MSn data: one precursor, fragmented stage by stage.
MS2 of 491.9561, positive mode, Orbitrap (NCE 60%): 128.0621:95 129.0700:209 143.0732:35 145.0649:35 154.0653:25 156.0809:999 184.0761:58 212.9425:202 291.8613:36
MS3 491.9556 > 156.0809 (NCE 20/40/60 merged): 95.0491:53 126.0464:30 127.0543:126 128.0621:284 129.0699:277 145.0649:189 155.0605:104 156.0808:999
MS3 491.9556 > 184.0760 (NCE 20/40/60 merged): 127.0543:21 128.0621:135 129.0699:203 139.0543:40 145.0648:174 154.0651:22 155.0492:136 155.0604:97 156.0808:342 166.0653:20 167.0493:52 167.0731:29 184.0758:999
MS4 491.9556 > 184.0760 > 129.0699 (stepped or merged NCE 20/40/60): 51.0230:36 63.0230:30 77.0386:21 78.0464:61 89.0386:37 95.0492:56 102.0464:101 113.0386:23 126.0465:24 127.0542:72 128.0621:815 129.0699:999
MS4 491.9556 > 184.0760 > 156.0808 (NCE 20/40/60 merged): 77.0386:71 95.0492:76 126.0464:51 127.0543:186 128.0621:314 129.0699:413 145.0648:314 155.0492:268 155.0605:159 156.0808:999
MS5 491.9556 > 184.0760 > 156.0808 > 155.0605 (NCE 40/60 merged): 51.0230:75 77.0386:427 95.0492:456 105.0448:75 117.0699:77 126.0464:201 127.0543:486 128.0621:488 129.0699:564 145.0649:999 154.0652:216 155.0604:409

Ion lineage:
C19H16Br2N3O3+ -(C8H6Br2N2O3)-> C11H10N+
C19H16Br2N3O3+ -(C7H6Br2N2O2)-> C12H10NO+ -(C2HNO)-> C10H9+
C19H16Br2N3O3+ -(C7H6Br2N2O2)-> C12H10NO+ -(CO)-> C11H10N+
Question: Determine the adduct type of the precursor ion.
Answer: [M+H]+
Question: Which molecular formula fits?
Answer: C19H15Br2N3O3
Question: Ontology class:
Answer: Naphthalenes
Question: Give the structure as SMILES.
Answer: O=C(CNc1ccc2ccccc2c1)NN=Cc1cc(Br)c(O)c(Br)c1O
